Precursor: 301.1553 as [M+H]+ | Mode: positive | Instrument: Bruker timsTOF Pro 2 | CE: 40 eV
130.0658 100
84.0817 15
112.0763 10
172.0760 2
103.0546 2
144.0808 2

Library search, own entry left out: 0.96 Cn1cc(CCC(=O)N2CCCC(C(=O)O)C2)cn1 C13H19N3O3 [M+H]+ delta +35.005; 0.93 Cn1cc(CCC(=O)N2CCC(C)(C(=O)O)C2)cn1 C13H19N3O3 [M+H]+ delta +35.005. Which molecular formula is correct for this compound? C17H20N2O3. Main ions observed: 130.0658 C9H8N+; 112.0763 C6H10NO+; 84.0817 C5H10N+. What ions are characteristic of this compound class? 130.0658 = indolylmethyl (quinolinium). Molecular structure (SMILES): CC1(C(=O)O)CCN(C(=O)CCc2c[nH]c3ccccc23)C1.
